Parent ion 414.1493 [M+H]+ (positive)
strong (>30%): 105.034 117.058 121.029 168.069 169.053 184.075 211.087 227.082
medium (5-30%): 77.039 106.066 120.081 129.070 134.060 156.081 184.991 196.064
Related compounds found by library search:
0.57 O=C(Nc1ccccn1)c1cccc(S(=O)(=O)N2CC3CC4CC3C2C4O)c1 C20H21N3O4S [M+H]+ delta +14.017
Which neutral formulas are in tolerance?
C14H27ClF3NO7 (-1.9 ppm), C21H23N3O4S (+2.7 ppm), C16H29FNO6PS (-4.1 ppm), C14H25F6N3S2 (+6.3 ppm), C16H27ClF2N3O3P (-6.4 ppm); 161 CHNOPSFCl formulas within 10 ppm
So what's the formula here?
C21H23N3O4S
Which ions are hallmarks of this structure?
105.034 = benzoyl; 77.039 = phenyl
Tentative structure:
CN(C(=O)c1cccc(S(=O)(=O)N2CC3CC4CC3C2C4O)c1)c1ccccn1
Instrument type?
Bruker timsTOF Pro 2
Energy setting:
60 eV
Collision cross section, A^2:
200.2
